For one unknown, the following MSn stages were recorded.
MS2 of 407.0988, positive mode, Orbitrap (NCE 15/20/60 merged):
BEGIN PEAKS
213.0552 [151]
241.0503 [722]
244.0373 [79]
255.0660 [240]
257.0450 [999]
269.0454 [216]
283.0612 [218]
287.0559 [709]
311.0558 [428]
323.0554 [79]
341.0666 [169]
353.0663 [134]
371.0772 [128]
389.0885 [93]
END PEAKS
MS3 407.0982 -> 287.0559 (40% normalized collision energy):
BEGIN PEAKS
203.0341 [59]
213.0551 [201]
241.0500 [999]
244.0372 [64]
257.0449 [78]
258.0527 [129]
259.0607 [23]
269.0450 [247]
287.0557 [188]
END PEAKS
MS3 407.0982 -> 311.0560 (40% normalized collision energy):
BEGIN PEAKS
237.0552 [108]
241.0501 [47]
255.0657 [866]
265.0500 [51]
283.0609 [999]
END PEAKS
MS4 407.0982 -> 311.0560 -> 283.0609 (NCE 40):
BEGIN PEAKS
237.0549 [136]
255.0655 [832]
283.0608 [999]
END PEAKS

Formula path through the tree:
C19H19O10+ -(C4H8O4)-> C15H11O6+
C19H19O10+ -(C2H8O4)-> C17H11O6+ -(CO)-> C16H11O5+
Precursor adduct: [M+H]+
Elemental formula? C19H18O10
What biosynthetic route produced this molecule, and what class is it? Shikimates and Phenylpropanoids; Xanthones
Structural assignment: O=c1c2cc(O)ccc2oc2c(C3OC(CO)C(O)C(O)C3O)c(O)cc(O)c12
Best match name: Lancerin
